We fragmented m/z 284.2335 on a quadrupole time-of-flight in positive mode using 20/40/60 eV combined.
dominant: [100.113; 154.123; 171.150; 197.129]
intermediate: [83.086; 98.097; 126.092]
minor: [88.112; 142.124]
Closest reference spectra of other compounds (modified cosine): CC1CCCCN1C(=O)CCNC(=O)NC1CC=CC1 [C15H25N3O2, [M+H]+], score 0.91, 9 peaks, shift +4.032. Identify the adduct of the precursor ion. [M+H]+. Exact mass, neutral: 283.2260. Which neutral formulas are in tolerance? C15H29N3O2 (+0.9 ppm), C8H26FN9O (+6.3 ppm), C13H28F3N3 (+9.5 ppm). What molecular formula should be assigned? C15H29N3O2. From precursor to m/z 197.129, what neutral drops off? C5H13N. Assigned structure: CC(C)C(C)NC(=O)NCCC(=O)N1CCCCCC1.
